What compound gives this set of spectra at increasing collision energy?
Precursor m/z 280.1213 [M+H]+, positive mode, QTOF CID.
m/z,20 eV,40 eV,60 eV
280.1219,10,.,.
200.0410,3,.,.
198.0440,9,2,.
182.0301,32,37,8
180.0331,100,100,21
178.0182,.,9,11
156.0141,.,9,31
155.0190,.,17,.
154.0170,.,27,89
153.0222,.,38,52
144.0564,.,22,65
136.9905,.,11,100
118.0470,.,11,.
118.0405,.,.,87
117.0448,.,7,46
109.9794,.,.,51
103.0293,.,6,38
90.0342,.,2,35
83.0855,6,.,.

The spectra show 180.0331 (C8H7ClN3+) as the strongest signal at low energy, with 136.9905 (C6H2ClN2+) taking its place at high energy.
Major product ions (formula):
180.0331 C8H7ClN3+, 178.0182 C8H5ClN3+, 154.0170 C6H5ClN3+, 153.0222 C7H6ClN2+, 144.0564 C8H6N3+, 136.9905 C6H2ClN2+, 118.0405 C6H4N3+, 117.0448 C7H5N2+
Molecular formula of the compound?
C14H18ClN3O
Annotated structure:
CC(C)CC1COCCN1c1ncc(C#N)cc1Cl
Substance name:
5-chloro-6-[3-(2-methylpropyl)morpholin-4-yl]pyridine-3-carbonitrile
